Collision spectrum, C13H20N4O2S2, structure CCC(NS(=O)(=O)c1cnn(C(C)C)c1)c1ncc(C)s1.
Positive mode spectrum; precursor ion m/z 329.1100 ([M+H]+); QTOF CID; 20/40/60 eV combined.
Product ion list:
MZ;Relative intensity;annotation
73.0113;7;
112.0220;11;C5H6NS+
140.0533;100;C7H10NS+
178.9966;2;
